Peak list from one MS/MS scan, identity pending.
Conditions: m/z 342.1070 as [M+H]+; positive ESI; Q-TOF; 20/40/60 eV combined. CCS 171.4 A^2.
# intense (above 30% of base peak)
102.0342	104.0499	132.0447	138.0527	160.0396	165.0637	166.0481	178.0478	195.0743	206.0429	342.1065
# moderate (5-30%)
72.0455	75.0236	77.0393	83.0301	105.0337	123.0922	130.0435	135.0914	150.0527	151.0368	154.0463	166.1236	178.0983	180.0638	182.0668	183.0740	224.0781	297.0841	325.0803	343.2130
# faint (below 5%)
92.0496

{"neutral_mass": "341.0987", "precursor_ion": "C15H15F3N3O3+", "fragments": "206.0429 C8H7F3NO2+, 195.0743 C7H10F3N2O+, 178.0478 C7H7F3NO+, 166.0481 C6H7F3NO+, 160.0396 C9H6NO2+, 132.0447 C8H6NO+, 104.0499 C7H6N+, 102.0342 C7H4N+", "formula": "C15H14F3N3O3", "rdbe": "9", "groups": "amide; nitrile; benzene ring; pyrrolidine; trifluoromethyl", "smiles": "N#Cc1ccccc1OCC(=O)N1CC(C(N)=O)C(C(F)(F)F)C1"}
